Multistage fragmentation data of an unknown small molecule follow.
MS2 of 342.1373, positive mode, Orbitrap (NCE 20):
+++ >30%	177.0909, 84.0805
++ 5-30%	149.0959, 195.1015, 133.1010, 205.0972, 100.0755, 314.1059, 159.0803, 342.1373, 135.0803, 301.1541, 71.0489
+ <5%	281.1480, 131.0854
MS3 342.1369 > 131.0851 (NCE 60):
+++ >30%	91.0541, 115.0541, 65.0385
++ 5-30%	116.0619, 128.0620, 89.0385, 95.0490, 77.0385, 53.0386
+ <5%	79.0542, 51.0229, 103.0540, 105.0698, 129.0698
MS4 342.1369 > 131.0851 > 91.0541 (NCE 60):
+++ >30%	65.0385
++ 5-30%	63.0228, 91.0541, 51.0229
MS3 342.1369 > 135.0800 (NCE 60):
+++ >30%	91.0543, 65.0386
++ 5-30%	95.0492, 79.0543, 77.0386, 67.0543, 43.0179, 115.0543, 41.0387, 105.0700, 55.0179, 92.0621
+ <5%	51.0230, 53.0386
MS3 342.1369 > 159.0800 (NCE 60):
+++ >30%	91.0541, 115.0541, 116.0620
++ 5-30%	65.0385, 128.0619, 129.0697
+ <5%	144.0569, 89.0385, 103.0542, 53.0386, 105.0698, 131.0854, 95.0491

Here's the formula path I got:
C16H24NO5S+ -(C6H13NO5S)-> C10H11+ -(C3H4)-> C7H7+
C16H24NO5S+ -(C7H13NO4S)-> C9H11O+
C16H24NO5S+ -(C5H13NO4S)-> C11H11O+
- Note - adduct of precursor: [M+H]+
- Elemental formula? C16H23NO5S
- Predicted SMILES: Cc1cc(C)c(S(=O)(=O)N(C)C2CCOC2)c(C)c1CC(=O)O
